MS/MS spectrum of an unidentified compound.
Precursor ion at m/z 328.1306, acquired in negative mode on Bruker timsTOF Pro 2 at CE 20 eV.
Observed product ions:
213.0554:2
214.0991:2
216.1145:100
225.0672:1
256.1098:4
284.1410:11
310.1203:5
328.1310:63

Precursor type [M-H]-; M(neutral) = 328.1306 + 1.0073 = 329.1379 Da.
How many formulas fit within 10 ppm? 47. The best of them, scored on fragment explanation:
C17H19N3O4 +1.0 ppm, 100%
C10H19N9O2S -1.1 ppm, 100%
C9H23N5O6S +3.0 ppm, 100%
C11H20N7O3P +4.1 ppm, 100%
C10H16FN9O3 +5.7 ppm, 100%
Candidate C17H19N3O4 preferred (+1.0 ppm, RDBE 10); candidates such as C10H19N9O2S achieve the same coverage only with more heteroatom kinds.
Sub-formulas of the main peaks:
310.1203 C17H16N3O3-, loss of water (H2O)
284.1410 C16H18N3O2-, loss of carbon dioxide (CO2)
256.1098 C14H14N3O2-, loss of C3H4O2
216.1145 C12H14N3O-, loss of C5H4O3
Fragment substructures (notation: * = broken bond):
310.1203 *C(=O)C1CC1C(=O)N(Cc1nc2ccccc2c(=O)[nH]1)C(C)C
284.1410 *C1CC1C(=O)N(Cc1nc2ccccc2c(=O)[nH]1)C(C)C
256.1098 *C(*)C(=O)N(Cc1nc2ccccc2c(=O)[nH]1)C(C)C
216.1145 *N(Cc1nc2ccccc2c(=O)[nH]1)C(C)C
Pretty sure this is CC(C)N(Cc1nc2ccccc2c(=O)[nH]1)C(=O)C1CC1C(=O)O - formula checks out as C17H19N3O4.
Isomeric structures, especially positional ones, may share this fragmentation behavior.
